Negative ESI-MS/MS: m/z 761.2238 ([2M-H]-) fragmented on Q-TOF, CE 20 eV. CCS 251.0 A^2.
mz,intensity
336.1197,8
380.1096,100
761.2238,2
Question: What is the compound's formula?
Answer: C17H20FN3O4S
